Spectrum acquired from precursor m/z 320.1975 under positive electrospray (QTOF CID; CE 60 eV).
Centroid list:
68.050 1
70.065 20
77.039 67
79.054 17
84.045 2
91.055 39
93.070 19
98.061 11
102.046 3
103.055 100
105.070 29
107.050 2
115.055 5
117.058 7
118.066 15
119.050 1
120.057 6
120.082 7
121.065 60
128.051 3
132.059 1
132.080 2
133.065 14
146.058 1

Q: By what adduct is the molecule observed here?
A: [M+H]+
Q: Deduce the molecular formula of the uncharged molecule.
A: C17H25N3O3
Q: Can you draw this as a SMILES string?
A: c1cc(OCC(=O)NC2CC2)ccc1CCNC(=O)NC(C)C
